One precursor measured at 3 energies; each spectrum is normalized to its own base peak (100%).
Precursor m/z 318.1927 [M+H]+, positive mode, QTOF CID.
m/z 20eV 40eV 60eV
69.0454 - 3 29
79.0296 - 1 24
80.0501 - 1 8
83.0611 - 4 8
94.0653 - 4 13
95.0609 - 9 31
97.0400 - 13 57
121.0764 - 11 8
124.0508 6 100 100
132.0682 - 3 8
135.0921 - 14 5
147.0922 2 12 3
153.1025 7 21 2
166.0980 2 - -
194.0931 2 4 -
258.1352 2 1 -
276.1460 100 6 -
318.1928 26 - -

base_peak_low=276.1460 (C13H18N5O2+); base_peak_high=124.0508 (C5H6N3O+)
Q: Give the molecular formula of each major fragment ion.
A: 276.1460 C13H18N5O2+, 153.1025 C8H13N2O+, 147.0922 C9H11N2+, 135.0921 C8H11N2+, 124.0508 C5H6N3O+, 121.0764 C7H9N2+, 97.0400 C4H5N2O+, 95.0609 C5H7N2+
Q: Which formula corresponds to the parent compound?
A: C16H23N5O2
Q: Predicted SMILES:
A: CC(C)Oc1nccnc1N1CC(CO)C(c2cnn(C)c2)C1
